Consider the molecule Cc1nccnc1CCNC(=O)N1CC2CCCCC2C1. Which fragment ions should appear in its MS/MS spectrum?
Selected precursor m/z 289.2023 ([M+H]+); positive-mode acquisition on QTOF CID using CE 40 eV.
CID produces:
121.077 | 100 C7H9N2+
164.082 | 42 C8H10N3O+
126.128 | 40 C8H16N+
109.102 | 27 C8H13+
152.108 | 13 C9H14NO+
67.055 | 7 C5H7+
93.046 | 6 C5H5N2+
95.086 | 6 C7H11+
81.071 | 4 C6H9+
83.087 | 3 C6H11+
107.086 | 3 C8H11+
106.053 | 3 C6H6N2+
124.113 | 2 C8H14N+
Ion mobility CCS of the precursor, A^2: 174.2
